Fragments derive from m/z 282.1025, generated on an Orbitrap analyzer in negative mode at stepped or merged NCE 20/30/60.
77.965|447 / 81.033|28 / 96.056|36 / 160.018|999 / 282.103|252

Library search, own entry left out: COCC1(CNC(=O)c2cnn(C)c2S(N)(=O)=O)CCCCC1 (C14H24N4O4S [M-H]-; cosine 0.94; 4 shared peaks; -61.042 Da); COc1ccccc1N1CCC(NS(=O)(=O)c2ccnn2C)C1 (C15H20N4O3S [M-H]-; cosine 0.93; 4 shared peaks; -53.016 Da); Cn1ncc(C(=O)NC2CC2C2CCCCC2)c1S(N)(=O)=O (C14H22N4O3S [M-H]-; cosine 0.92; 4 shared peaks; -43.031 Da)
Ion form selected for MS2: [M-H]-
Monoisotopic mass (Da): 283.1103
Suggest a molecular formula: C11H17N5O2S
Annotation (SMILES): Cc1nn(C)c(C)c1CNS(=O)(=O)c1ccnn1C
